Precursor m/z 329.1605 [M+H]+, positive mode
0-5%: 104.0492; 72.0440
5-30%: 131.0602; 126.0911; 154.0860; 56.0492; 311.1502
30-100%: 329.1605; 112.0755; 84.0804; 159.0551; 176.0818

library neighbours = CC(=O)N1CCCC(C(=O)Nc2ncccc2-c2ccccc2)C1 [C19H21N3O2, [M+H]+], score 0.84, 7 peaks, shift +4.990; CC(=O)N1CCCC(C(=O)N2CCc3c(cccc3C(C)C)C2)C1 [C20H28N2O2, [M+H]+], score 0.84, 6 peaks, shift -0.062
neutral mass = 328.1535
formula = C17H20N4O3
rdbe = 10
smiles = CC(=O)N1CCC(C(=O)NCc2nccnc2-c2ccco2)CC1
instrument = Orbitrap ID-X
collision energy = stepped or merged NCE 20/30/60
